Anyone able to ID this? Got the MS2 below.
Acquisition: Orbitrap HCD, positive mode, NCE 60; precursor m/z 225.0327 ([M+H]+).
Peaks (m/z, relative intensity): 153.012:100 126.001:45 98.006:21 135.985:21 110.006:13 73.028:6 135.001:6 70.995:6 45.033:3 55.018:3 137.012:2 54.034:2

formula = C9H8N2O3S
smiles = O=C(O)CCn1cnc2ccsc2c1=O
